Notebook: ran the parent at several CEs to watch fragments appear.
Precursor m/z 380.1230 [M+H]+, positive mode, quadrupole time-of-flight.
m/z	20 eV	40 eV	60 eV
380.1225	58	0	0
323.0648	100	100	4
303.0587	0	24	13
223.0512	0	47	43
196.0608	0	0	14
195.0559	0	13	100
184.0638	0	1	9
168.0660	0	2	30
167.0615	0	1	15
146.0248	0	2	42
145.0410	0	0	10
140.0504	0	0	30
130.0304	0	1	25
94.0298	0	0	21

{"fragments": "323.0648 C15H10F3N2O3+, 303.0587 C15H9F2N2O3+, 140.0504 C7H7FNO+", "formula": "C18H16F3N3O3", "smiles": "C(Oc1cc(C(=O)Nc2ccccc2C(=O)NC2CC2)ccn1)C(F)(F)F"}
